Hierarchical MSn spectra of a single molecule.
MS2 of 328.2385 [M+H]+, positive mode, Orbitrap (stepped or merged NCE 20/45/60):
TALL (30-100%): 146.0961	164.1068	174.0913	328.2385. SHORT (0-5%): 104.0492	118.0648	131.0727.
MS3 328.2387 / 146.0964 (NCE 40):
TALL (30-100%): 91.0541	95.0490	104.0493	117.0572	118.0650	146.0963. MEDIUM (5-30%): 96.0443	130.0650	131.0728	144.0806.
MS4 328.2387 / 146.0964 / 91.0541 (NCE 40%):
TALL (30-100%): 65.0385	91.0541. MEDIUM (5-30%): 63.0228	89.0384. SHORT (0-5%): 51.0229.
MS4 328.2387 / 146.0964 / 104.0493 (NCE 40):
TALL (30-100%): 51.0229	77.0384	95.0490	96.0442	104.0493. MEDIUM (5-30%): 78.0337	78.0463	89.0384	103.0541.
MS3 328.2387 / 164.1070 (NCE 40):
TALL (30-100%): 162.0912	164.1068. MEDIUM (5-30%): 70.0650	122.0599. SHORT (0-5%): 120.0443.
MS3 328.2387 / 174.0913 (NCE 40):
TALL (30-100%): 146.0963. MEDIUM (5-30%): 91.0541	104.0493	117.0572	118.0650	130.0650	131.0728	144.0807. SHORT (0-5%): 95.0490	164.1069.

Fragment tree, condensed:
C20H30N3O+, minus C10H18N2O gives C10H12N+, minus C3H5N gives C7H7+
C20H30N3O+, minus C10H18N2O gives C10H12N+, minus C3H6 gives C7H6N+
C20H30N3O+, minus C10H16N2 gives C10H14NO+
C20H30N3O+, minus C9H18N2 gives C11H12NO+
{"formula": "C20H29N3O", "smiles": "O=C(c1cccc(N2CCCC2)c1)N1CCCC(C2CCNC2)C1"}
